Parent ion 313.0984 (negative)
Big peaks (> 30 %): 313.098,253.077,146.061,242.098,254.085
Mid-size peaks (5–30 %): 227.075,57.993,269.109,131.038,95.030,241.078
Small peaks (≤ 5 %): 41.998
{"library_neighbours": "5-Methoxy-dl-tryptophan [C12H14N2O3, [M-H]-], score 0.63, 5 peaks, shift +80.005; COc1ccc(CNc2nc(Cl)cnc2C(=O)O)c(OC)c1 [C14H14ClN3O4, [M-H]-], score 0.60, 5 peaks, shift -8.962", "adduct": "[M-H]-", "neutral_mass": "314.1067", "formula": "C17H15FN2O3", "precursor_ion": "C17H14FN2O3-", "fragments": "269.109 C16H14FN2O-, 254.085 C15H11FN2O-, 253.077 C15H10FN2O-, 242.098 C15H13FNO-, 131.038 C8H5NO-, 95.030 C6H4F-, 57.993 CNO2-, 41.998 CNO-", "smiles": "Cn1cc(C=CC(=O)c2cccc(F)c2)cc1C=CC(=O)NO", "instrument": "Orbitrap ID-X, MSn scans merged into one pseudo-MS2", "collision_energy": "NCE 20/30/40/60 merged"}
